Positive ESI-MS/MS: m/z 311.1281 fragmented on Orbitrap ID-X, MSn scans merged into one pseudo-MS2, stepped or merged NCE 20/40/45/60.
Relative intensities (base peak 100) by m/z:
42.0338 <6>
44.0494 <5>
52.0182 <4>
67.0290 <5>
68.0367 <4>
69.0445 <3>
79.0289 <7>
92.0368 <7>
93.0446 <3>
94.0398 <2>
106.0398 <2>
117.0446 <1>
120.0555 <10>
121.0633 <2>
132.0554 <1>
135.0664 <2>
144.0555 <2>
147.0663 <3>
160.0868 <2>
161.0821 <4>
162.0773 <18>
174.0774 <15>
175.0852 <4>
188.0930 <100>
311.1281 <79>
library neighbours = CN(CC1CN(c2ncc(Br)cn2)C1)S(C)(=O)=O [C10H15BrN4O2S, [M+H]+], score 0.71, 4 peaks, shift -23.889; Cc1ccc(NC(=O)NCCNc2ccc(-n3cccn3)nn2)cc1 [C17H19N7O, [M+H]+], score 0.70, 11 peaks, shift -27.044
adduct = [M+H]+
candidate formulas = C10H20FN4O4P (+0.7 ppm), C12H18N6O2S (-1.2 ppm), C10H12F2N10 (-2.0 ppm), C13H24Cl2N2O2 (-2.1 ppm); 19 CHNOPSFCl formulas within 5 ppm
formula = C12H18N6O2S
fragments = 188.0930 C9H10N5+; 174.0774 C8H8N5+; 162.0773 C7H8N5+; 120.0555 C6H6N3+; 79.0289 C4H3N2+
groups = sulfonamide; pyrazole
smiles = CCCS(=O)(=O)NCCNc1ccc(-n2cccn2)nn1
name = N-(2-((6-(1H-pyrazol-1-yl)pyridazin-3-yl)amino)ethyl)propane-1-sulfonamide
